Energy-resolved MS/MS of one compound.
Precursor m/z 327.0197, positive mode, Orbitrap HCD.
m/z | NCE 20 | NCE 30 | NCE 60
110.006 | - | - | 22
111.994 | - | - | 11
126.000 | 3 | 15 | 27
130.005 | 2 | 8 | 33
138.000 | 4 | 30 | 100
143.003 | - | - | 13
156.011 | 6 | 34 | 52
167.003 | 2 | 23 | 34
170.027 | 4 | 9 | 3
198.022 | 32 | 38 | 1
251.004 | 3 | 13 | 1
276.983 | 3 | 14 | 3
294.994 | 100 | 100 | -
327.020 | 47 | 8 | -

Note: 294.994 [C12H8ClN2O3S+] is the top peak at low CE, replaced by 138.000 [C6H4NOS+] once the energy is high.
Adduct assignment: [M+H]+. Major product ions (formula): 294.994 C12H8ClN2O3S+, 276.983 C12H6ClN2O2S+, 251.004 C11H8ClN2OS+, 198.022 C8H8NO3S+, 156.011 C6H6NO2S+, 138.000 C6H4NOS+, 130.005 C5H5ClNO+, 126.000 C5H4NOS+. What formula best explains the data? C13H11ClN2O4S. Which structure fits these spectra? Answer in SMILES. COC(=O)c1sccc1NC(=O)COc1cncc(Cl)c1.
